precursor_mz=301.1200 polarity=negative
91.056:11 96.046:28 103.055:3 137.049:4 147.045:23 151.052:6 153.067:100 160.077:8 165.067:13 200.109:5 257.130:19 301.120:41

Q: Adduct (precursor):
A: [M-H]-
Q: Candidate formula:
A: C16H18N2O4
Q: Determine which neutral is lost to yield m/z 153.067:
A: C9H8O2
Q: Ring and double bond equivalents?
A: 9
Q: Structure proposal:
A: Cc1noc(C)c1C(=O)N(C)C(Cc1ccccc1)C(=O)O
Q: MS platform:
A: Bruker timsTOF Pro 2
Q: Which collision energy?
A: 20 eV
Q: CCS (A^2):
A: 168.3
